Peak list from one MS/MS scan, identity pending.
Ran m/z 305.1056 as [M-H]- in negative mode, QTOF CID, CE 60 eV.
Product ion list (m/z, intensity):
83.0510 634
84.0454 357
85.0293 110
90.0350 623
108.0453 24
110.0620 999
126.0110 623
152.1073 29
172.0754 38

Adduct [M-H]- -> M = 305.1056 + 1.0073 = 306.1129 Da
Candidate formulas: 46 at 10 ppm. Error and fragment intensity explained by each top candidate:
C14H15FN4O3 +0.2 ppm, 100%
C16H19ClN2O2 -2.1 ppm, 100%
C17H14N4O2 +3.9 ppm, 100%
Fragments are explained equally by C16H19ClN2O2 and C17H14N4O2; identified formula C16H19ClN2O2 (-2.1 ppm, RDBE 8).
Fragments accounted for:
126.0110 C6H5ClN-, loss of C10H13NO2
110.0620 C6H8NO-, loss of C10H10ClNO
90.0350 C6H4N-, loss of C10H14ClNO2
84.0454 C4H6NO-, loss of C12H12ClNO
83.0510 C5H7O-, loss of C11H11ClN2O
Verdict: O=C(Nc1ccccc1Cl)C1CCCN(C(=O)C2CC2)C1 (formula C16H19ClN2O2).
